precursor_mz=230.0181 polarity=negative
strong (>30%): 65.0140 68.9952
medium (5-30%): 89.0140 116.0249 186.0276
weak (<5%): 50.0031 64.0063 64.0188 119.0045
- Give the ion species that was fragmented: [M-H]-
- Formula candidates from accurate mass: C8H4F3N3O2 (-0.8 ppm), C13H7ClFN (+1.2 ppm), C6H15ClNO2PS (+1.8 ppm); 9 CHNOPSFCl formulas within 5 ppm
- Formula: C8H4F3N3O2
- What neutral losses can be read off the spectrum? CO2 (carbon dioxide) to 186.0276
- Resolved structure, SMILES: O=C(O)c1cc2nccc(C(F)(F)F)n2n1
- Compound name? 7-(trifluoromethyl)pyrazolo[1,5-a]pyrimidine-2-carboxylic acid
- Instrument: Orbitrap ID-X
- CE: NCE 60%
